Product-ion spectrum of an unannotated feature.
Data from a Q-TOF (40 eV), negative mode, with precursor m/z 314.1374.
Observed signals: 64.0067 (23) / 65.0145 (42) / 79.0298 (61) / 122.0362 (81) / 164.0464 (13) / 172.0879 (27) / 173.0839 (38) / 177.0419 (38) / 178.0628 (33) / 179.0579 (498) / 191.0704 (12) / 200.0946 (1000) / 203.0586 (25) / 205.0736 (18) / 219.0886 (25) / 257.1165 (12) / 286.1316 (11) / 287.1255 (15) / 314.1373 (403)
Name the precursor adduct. [M-H]-. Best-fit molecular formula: C14H17N7O2. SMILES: Cc1nc2n(n1)CC(Nc1c(C#N)c(=O)n(C)c(=O)n1C)CC2.
